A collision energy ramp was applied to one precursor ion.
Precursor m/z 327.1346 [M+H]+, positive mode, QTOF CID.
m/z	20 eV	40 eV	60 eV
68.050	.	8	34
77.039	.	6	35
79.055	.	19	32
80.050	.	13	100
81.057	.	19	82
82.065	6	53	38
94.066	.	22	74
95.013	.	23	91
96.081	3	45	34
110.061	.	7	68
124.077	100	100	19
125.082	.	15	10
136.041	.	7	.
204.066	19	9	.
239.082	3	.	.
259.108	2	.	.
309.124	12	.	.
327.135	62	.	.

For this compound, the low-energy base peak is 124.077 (C7H10NO+) and the high-energy base peak is 80.050 (C5H6N+).
Which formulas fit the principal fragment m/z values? 309.124 C18H17N2O3+; 204.066 C11H10NO3+; 124.077 C7H10NO+; 110.061 C6H8NO+; 96.081 C6H10N+; 95.013 C5H3O2+; 94.066 C6H8N+; 82.065 C5H8N+
What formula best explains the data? C18H18N2O4
Output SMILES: CC(C)c1cnc(COc2cccc(NC(=O)c3ccco3)c2)o1
Q: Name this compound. N-(3-{[5-(propan-2-yl)-1,3-oxazol-2-yl]methoxy}phenyl)furan-2-carboxamide
